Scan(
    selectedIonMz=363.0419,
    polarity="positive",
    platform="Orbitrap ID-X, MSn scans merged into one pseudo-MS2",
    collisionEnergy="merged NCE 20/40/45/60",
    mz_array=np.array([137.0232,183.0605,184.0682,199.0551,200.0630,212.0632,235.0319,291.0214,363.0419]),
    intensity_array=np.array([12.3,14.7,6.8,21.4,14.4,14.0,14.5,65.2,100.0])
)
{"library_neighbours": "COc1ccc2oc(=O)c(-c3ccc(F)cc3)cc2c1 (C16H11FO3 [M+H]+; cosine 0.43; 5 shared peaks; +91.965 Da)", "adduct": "[M+H]+", "candidate_formulas": "C13H13Cl2FN4O3 (-0.7 ppm), C22H6F4O (-2.4 ppm), C10H17F2N2O4PS2 (+3.0 ppm), C18H12ClFO5 (-3.1 ppm), C11H17ClFO8P (+3.5 ppm); 83 CHNOPSFCl formulas within 5 ppm", "formula": "C18H12ClFO5", "precursor_ion": "C18H13ClFO5+", "smiles": "CC(Oc1ccc2c(-c3ccc(F)cc3Cl)cc(=O)oc2c1)C(=O)O"}
